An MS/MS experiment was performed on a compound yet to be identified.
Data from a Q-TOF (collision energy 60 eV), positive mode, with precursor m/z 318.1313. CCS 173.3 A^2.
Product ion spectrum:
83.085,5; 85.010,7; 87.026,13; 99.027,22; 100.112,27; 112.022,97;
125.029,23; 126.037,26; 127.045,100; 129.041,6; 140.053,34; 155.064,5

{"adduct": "[M+H]+", "formula": "C13H23N3O2S2", "smiles": "O=S(=O)(NCCc1ncc(CC)s1)N1CCCC(C)C1"}
